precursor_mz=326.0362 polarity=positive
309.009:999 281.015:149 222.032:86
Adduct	[M+H]+
Neutral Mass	325.0288
Formula	C13H12ClN3O3S
Fragments	309.009 C13H10ClN2O3S+, 281.015 C12H10ClN2O2S+
Smiles	c1(OC)ccc(Cl)cc1-c1cc(=O)[nH]c(=S)n1CC(N)=O
Instrument	Orbitrap ID-X
Collision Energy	20% (normalized)
